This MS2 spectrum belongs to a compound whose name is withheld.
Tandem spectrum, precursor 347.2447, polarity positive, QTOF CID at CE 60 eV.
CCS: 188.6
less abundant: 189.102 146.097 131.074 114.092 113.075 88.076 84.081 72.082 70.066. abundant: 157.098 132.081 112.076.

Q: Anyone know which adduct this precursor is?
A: [M+H]+
Q: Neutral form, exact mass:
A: 346.2369
Q: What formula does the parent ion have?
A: C19H31N4O2+
Q: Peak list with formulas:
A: 157.098 C7H13N2O2+, 132.081 C9H10N+, 112.076 C6H10NO+
Q: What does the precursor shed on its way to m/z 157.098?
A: C12H18N2
Q: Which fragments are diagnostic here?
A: 84.081 = tetrahydropyridinium (piperidine type)
Q: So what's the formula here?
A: C19H30N4O2
Q: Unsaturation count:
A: 7
Q: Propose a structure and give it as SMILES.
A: CN1CCOC(CNC(=O)N2CCC(N(C)c3ccccc3)CC2)C1
